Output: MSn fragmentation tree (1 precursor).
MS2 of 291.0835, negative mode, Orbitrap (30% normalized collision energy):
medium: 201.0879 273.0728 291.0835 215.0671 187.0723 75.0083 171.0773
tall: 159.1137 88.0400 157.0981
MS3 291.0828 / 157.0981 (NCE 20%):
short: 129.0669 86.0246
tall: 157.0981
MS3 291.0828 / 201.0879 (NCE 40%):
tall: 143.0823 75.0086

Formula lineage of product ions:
C10H15N2O8-, minus C3H2O6 gives C7H13N2O2-
C10H15N2O8-, minus C2H2O4 gives C8H13N2O4-
- Which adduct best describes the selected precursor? [M-H]-
- Which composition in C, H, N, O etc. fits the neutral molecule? C10H16N2O8
- Origin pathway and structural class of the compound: Amino acids and Peptides / Small peptides / Aminoacids
- Top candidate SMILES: O=C(O)CN(CCN(CC(=O)O)CC(=O)O)CC(=O)O
- Chemical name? EDTA
